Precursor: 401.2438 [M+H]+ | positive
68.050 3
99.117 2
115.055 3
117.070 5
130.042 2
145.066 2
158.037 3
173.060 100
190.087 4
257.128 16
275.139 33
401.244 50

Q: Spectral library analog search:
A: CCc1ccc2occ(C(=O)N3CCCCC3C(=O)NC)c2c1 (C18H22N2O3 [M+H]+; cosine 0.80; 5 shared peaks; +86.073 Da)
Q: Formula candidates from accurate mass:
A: C15H34ClFN6O3 (+0.1 ppm), C23H32N2O4 (+0.8 ppm), C18H32F4N2O3 (+4.0 ppm), C12H32N8O7 (-7.2 ppm); 62 CHNOPSFCl formulas within 10 ppm
Q: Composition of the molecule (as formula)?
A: C23H32N2O4
Q: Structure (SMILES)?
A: CCc1oc2ccccc2c1C(=O)NC1CN(C(=O)C(C)C(CC)CC)CC1O
Q: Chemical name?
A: rac-2-ethyl-N-[(3R,4R)-1-(3-ethyl-2-methylpentanoyl)-4-hydroxypyrrolidin-3-yl]-1-benzofuran-3-carboxamide
Q: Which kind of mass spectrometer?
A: Bruker timsTOF Pro 2
Q: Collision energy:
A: 20/40/60 eV combined
Q: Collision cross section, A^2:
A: 202.7
